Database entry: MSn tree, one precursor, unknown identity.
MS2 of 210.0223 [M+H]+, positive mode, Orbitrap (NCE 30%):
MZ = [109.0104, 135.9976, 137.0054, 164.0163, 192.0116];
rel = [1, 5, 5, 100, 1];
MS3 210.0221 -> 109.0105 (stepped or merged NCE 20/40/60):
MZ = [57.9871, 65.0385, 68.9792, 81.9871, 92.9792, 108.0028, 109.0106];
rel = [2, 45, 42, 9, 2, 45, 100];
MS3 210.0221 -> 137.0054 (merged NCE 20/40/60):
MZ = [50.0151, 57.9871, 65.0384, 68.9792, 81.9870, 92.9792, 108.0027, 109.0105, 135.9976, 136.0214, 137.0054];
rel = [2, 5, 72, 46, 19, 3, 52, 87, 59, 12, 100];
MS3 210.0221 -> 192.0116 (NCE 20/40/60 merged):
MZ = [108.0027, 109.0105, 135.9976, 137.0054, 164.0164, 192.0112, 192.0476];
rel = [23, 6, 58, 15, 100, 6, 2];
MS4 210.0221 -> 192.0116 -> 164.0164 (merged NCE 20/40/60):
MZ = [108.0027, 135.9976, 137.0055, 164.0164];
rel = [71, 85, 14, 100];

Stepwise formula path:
C9H8NO3S+ -(H2O)-> C9H6NO2S+ -(CO)-> C8H6NOS+
Formula	C9H7NO3S
Smiles	O=C(O)Cn1sc2ccccc2c1=O
